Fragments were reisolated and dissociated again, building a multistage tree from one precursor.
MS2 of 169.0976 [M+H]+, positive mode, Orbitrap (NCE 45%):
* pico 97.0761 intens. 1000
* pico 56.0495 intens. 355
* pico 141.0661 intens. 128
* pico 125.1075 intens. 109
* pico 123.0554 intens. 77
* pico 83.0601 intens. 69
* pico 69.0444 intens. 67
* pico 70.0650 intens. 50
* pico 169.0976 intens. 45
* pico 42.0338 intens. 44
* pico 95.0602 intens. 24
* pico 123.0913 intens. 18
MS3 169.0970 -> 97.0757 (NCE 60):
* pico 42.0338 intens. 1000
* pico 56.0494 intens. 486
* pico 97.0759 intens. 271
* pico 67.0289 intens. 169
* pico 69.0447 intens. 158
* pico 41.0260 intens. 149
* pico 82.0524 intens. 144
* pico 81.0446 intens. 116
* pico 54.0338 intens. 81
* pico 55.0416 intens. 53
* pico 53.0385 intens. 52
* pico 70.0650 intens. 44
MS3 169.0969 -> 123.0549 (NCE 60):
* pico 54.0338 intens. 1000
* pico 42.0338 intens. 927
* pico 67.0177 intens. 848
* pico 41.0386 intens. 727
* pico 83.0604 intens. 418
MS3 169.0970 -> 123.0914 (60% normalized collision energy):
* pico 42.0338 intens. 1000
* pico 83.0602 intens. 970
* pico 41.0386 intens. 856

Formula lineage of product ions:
C8H13N2O2+ -(C3H4O2)-> C5H9N2+
C8H13N2O2+ -(C2H6O)-> C6H7N2O+
C8H13N2O2+ -(CH2O2)-> C7H11N2+
- Best-fit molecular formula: C8H12N2O2
- Canonical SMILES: n1c(C)c(C(=O)O)c(C)n1CC
- Name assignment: 1-Ethyl-3,5-dimethyl-1H-pyrazole-4-carboxylic acid
